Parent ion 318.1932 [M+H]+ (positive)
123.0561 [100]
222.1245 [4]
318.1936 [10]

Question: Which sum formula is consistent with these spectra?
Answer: C16H23N5O2
Question: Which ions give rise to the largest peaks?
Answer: 222.1245 C11H16N3O2+, 123.0561 C6H7N2O+
Question: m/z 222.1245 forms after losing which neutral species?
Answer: C5H8N2
Question: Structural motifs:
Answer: amide; piperidine; pyrazole
Question: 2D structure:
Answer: Cc1nn(C)cc1C(=O)N1CCCC(c2noc(C(C)C)n2)C1
Question: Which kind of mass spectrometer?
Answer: Bruker timsTOF Pro 2
Question: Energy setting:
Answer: 20/40/60 eV combined
Question: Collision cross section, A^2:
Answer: 174.4
